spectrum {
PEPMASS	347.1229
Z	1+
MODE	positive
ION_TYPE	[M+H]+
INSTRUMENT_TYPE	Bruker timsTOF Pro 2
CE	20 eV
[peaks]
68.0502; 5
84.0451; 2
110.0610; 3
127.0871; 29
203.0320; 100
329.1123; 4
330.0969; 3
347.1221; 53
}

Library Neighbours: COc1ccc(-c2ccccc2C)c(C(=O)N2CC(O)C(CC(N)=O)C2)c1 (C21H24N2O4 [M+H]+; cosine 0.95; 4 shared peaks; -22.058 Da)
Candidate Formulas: C15H17F3N2O4 (+4.6 ppm), C11H19F4N4O2P (-7.4 ppm), C11H24FN2O5PS (+8.3 ppm); 90 CHNOPSFCl formulas within 10 ppm
Formula: C15H17F3N2O4
Fragments: 329.1123 C15H16F3N2O3+; 203.0320 C9H6F3O2+; 127.0871 C6H11N2O+; 68.0502 C4H6N+
Name: rac-2-[(3R,4S)-4-hydroxy-1-[2-methoxy-4-(trifluoromethyl)benzoyl]pyrrolidin-3-yl]acetamide
Smiles: COc1cc(C(F)(F)F)ccc1C(=O)N1CC(O)C(CC(N)=O)C1
